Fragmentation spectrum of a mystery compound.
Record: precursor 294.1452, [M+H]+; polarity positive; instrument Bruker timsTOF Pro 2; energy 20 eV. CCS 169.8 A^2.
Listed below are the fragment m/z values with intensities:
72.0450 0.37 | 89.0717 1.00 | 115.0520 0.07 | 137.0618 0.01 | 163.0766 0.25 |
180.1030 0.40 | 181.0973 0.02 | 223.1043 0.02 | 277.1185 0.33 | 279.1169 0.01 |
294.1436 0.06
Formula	C14H19N3O4
Smiles	COc1cccc2c1OCC(NC(=O)NCCC(N)=O)C2
